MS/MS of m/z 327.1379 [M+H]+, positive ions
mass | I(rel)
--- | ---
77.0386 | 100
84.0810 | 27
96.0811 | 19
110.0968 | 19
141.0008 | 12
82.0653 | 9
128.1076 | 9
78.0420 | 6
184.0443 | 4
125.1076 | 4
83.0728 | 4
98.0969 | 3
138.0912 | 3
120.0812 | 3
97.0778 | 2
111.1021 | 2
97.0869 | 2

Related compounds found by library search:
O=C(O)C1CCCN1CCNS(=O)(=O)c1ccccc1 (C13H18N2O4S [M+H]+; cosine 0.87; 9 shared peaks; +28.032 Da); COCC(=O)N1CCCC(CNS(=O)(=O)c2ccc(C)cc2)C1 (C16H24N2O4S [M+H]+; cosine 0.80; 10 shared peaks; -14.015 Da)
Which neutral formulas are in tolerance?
C14H20FN4O2P (-0.5 ppm), C15H22N2O4S (+1.8 ppm), C10H23ClN6O2S (+4.4 ppm), C16H23O5P (+7.1 ppm), C12H26N2O4S2 (-8.5 ppm); 53 CHNOPSFCl formulas within 10 ppm
Which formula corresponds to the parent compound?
C15H22N2O4S
Functional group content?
ester; methoxy; tertiary amine; sulfonamide; benzene ring; piperidine
Connectivity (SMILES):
COC(=O)C1CCCCN1CCNS(=O)(=O)c1ccccc1
Instrument:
Bruker timsTOF Pro 2
CE:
60 eV
CCS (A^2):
170.9
